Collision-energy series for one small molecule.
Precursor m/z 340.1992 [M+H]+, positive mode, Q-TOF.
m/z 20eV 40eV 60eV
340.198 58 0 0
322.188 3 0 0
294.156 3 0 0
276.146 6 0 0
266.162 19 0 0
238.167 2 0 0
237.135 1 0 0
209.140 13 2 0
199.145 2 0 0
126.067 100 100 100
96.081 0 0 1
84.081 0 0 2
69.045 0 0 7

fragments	266.162 C12H20N5O2+; 209.140 C10H17N4O+; 126.067 C5H8N3O+
formula	C15H25N5O4
smiles	CCOCC(=O)NC1CCCCN(Cc2nn(C)c(=O)n2C)C1=O
